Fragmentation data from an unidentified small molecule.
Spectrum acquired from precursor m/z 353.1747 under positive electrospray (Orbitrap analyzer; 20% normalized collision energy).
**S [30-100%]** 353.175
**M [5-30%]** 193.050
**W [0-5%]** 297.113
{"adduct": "[M+H]+", "neutral_losses": "C4H8 (butene) to 297.113", "formula": "C22H24O4", "smiles": "c12c(CC=C(C)C)c(OC)cc(OC)c1C(=O)CC(c1ccccc1)O2", "name": "candidone"}
